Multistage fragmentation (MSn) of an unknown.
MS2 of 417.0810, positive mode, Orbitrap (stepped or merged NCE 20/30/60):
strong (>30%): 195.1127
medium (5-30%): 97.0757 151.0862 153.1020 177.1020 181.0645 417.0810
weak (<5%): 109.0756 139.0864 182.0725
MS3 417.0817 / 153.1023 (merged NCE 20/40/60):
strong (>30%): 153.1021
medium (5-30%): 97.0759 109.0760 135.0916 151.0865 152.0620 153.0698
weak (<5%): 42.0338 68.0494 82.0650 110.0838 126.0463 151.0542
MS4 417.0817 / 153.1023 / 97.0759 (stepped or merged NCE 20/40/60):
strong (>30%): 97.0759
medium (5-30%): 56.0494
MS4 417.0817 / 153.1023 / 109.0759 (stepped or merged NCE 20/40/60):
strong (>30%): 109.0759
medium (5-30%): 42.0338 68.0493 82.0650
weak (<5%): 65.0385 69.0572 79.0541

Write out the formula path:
C20H22BrN2O3+, minus C12H9BrO2 gives C8H13N2O+, minus C3H4O gives C5H9N2+
C20H22BrN2O3+, minus C12H9BrO2 gives C8H13N2O+, minus C2H4O gives C6H9N2+
adduct	[M+H]+
formula	C20H21BrN2O3
smiles	CC(=O)c1c(C)nn(CC(O)COc2ccc3cc(Br)ccc3c2)c1C
